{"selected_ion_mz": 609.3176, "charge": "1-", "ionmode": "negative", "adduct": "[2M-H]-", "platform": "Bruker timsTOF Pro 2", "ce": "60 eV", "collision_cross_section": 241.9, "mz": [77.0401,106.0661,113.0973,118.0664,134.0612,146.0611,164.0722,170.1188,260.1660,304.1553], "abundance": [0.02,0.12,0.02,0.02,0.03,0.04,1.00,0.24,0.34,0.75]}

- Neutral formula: C17H23NO4
- Structure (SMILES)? CC1CCCCC1OCC(=O)NCc1cccc(C(=O)O)c1
